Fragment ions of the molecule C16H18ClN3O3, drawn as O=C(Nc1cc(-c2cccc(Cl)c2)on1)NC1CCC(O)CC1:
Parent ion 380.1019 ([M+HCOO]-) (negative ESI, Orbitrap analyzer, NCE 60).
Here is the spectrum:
41.9981 3 CNO-
44.9977 100
65.9980 2 C3NO-
135.9954 2
143.0370 4
178.0059 17 C9H5ClNO-
192.0090 6
193.0167 25 C9H6ClN2O-
